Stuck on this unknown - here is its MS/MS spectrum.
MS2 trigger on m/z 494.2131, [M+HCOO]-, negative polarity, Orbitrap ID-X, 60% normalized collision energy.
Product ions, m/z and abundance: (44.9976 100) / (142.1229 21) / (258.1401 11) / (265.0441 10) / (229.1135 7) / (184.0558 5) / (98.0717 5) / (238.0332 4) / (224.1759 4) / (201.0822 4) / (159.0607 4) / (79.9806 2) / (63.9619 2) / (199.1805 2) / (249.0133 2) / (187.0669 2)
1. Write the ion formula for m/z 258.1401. C15H17FN3-
2. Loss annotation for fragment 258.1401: C9H16O5S
3. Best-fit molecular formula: C23H32FN3O3S
4. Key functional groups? amide, sulfonamide, benzene ring, aryl fluoride
5. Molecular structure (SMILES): CCCC(CCC)C(=O)N1CCCN(C2=NS(=O)(=O)C(c3ccc(F)cc3)=C2C)CC1
6. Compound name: 1-{4-[5-(4-FLUOROPHENYL)-4-METHYL-1,1-DIOXIDO-3-ISOTHIAZOLYL]-1,4-DIAZEPAN-1-YL}-2-PROPYL-1-PENTANONE
